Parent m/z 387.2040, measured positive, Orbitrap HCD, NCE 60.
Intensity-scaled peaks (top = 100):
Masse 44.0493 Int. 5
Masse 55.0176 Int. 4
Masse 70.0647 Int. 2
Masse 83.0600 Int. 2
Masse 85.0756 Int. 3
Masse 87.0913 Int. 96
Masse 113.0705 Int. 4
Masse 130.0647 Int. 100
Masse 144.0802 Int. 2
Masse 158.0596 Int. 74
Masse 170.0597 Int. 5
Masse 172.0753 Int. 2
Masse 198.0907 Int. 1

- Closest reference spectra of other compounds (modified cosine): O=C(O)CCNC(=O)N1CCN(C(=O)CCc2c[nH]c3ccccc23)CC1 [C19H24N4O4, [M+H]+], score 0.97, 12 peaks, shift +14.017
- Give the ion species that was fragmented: [M+H]+
- Candidate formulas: C19H31ClN2O4 (-1.3 ppm), C18H31FN4S2 (-1.8 ppm), C19H34Cl2F2O (+3.2 ppm), C20H26N4O4 (+3.4 ppm); 37 CHNOPSFCl formulas within 5 ppm
- What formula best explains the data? C20H26N4O4
- Looking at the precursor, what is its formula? C20H27N4O4+
- Identify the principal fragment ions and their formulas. 170.0597 C11H8NO+; 130.0647 C9H8N+; 113.0705 C5H9N2O+; 87.0913 C4H11N2+; 85.0756 C4H9N2+; 55.0176 C3H3O+; 44.0493 C2H6N+
- Functional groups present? ester, amide, methoxy, urea, benzene ring, indole, piperazine
- SMILES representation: N(C(=O)N1CCN(C(=O)CCc2c[nH]c3ccccc23)CC1)C(C)C(=O)OC
